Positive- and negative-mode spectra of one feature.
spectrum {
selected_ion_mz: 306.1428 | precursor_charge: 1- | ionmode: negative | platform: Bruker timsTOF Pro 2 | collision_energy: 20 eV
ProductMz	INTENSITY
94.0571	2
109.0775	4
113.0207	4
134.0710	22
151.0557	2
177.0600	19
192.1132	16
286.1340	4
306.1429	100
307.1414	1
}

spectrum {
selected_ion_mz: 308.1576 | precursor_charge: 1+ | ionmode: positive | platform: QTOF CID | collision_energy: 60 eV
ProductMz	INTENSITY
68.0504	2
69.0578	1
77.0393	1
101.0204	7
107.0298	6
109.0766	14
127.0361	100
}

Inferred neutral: 307.1501 from 306.1428 as [M-H]-; 307.1503 from 308.1576 as [M+H]+
{"formula": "C16H19F2N3O", "fragments": "from the [M+H]+ precursor, 127.0361 C7H5F2+, 109.0766 C6H9N2+", "smiles": "CCC(NC(=O)Cc1c(C)n[nH]c1C)c1cc(F)ccc1F"}
